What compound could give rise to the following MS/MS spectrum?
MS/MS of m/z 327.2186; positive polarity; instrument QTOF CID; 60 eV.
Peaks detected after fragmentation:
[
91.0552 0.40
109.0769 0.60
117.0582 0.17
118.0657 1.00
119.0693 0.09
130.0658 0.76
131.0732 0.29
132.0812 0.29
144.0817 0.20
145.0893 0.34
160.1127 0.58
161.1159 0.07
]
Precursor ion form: [M+H]+
Calc. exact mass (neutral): 326.2107
Which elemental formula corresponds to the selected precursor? C19H27N4O+
Product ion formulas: 130.0658 C9H8N+; 118.0657 C8H8N+; 109.0769 C6H9N2+
Suggest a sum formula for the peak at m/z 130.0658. C9H8N+
What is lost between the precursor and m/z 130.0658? C10H19N3O
Key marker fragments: 91.0552 = benzyl/tropylium
Best-fit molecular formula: C19H26N4O
Rings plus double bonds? 9
Notes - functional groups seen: amide; aniline nitrogen; benzene ring; pyrazole
Deduced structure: Cc1c(CNC(=O)CCN2c3ccccc3CCC2C)cnn1C
